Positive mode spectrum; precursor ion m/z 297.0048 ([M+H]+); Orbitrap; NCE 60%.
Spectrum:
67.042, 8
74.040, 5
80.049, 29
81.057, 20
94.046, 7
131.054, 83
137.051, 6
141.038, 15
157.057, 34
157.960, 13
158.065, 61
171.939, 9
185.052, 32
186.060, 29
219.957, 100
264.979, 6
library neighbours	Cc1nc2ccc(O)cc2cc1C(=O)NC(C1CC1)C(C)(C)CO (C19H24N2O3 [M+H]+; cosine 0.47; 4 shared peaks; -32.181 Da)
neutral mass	295.9972
formula	C9H11BrF2N2O2
smiles	c1c(Br)cc(C(=O)OC)n1CC(F)(F)CN
